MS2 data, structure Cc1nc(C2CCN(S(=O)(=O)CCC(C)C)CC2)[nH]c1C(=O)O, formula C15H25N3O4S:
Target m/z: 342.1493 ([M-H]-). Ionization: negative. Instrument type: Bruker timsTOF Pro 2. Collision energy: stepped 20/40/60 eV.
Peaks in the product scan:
MZ	height	ion
107.0618	6	C6H7N2-
120.0686	3
135.0930	8	C8H11N2-
162.1035	9	C9H12N3-
164.1193	80	C9H14N3-
208.1095	20	C10H14N3O2-
298.1611	6	C14H24N3O2S-
342.1505	100	C15H24N3O4S-
CCS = 181.9
